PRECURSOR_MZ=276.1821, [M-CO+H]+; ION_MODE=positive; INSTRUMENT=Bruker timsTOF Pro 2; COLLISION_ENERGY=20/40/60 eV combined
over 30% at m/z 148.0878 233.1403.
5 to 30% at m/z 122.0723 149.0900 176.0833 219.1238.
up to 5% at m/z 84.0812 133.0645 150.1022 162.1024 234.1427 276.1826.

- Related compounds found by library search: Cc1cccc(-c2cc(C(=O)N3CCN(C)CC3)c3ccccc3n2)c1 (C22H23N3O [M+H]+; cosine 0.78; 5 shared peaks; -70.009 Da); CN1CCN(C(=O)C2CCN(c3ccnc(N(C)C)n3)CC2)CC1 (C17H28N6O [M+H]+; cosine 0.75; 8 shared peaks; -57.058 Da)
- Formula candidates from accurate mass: C7H23ClFN9O (-0.2 ppm), C15H21N5O2 (+0.7 ppm), C12H22FN5O3 (-3.1 ppm), C9H23F2N5O4 (-6.8 ppm); 14 CHNOPSFCl formulas within 10 ppm
- MolecularFormula: C15H21N5O2
- Formula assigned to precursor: C14H22N5O+
- Major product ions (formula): 233.1403 C12H17N4O+, 148.0878 C8H10N3+, 122.0723 C6H8N3+
- functional_groups: lactam; tertiary amine; pyrazole
- Putative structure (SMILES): Cc1c(-c2cc(CN3CCCNC(=O)C3C)on2)cnn1C
